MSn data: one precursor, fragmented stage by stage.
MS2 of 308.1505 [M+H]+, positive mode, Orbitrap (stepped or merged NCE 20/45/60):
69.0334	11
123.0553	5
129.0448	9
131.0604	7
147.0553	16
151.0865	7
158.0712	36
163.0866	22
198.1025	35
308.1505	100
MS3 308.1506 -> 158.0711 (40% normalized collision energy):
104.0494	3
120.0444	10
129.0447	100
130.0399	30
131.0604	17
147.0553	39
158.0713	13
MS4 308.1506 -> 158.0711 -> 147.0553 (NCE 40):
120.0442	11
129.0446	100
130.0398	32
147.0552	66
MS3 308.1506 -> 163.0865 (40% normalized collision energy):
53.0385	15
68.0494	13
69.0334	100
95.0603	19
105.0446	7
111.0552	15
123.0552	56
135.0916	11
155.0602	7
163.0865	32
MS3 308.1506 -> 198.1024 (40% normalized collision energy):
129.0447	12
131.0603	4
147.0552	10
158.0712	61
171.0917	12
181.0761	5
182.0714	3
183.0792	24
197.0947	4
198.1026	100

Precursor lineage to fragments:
C17H18N5O+ -(C8H10N2O)-> C9H8N3+
C17H18N5O+ -(C8H7N3)-> C9H11N2O+
C17H18N5O+ -(C5H6N2O)-> C12H12N3+
Question: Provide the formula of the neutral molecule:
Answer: C17H17N5O
Question: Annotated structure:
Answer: Cc1ccc(=O)n(CC2CN(c3cnc4ccccc4n3)C2)n1
